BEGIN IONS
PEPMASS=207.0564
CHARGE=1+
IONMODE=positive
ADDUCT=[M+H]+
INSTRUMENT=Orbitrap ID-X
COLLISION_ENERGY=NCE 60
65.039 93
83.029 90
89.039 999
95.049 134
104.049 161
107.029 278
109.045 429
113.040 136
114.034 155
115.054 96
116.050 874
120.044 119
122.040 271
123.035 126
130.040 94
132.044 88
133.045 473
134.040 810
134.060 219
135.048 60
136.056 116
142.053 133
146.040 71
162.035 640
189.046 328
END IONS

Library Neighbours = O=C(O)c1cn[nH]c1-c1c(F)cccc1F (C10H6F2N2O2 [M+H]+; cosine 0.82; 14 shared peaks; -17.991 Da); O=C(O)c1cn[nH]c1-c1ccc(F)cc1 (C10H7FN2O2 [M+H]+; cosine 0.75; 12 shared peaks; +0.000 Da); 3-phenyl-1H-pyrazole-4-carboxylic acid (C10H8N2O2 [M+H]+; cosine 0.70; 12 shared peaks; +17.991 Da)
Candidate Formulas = C10H7FN2O2 (-0.2 ppm), C11H11O2P (-2.6 ppm), C5H10F4N2S (-4.7 ppm); 6 CHNOPSFCl formulas within 5 ppm
Formula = C10H7FN2O2
Neutral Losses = H2O (water) to 189.046
Smiles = C(=O)(O)c1cn[nH]c1-c1ccccc1F
Name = 3-(2-FLUOROPHENYL)-1H-PYRAZOLE-4-CARBOXYLIC ACID
